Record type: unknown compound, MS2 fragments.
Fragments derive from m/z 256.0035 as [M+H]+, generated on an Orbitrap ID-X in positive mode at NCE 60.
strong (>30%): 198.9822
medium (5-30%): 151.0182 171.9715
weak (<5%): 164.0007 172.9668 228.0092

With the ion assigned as [M+H]+, the free molecule has mass 256.0035 - 1.0073 = 254.9962.
For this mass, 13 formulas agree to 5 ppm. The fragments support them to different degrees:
C9H7ClN3O2P -0.9 ppm, 100%
C10H7Cl2N3O -1.5 ppm, 100%
C5H4ClF2N5O3 -3.3 ppm, 100%
Result: C10H7Cl2N3O (-1.5 ppm, RDBE 8). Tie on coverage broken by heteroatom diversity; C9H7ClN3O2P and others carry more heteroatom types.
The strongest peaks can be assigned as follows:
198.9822 C8H5Cl2N2+, loss of C2H3NO
171.9715 C7H4Cl2N+, loss of C3H4N2O
164.0007 C7H3ClN3+, loss of C3H5ClO
151.0182 C8H6ClN+, loss of C2H2ClN2O
Assigned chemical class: Diazanaphthalenes / Benzodiazines
On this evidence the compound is anagrelide (C10H7Cl2N3O), SMILES O=C1CN2Cc3c(ccc(Cl)c3Cl)NC2=N1.
